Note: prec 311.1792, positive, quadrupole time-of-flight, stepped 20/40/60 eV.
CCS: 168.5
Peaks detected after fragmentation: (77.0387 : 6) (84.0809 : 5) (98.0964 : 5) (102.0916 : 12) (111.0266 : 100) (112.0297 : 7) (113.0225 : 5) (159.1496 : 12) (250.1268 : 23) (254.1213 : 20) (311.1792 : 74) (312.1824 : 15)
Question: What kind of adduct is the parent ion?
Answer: [M+H]+
Question: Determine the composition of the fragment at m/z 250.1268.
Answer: C14H20NOS+
Question: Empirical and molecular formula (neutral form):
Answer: C16H26N2O2S
Question: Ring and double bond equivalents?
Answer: 5
Question: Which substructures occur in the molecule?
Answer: amide; alcohol; tertiary amine; piperazine; thiophene
Question: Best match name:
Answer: 1-[(3R,5S)-4-(2-hydroxyethyl)-3,5-dimethylpiperazin-1-yl]-3-(5-methylthiophen-2-yl)propan-1-one
Question: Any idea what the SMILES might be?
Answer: Cc1ccc(CCC(=O)N2CC(C)N(CCO)C(C)C2)s1
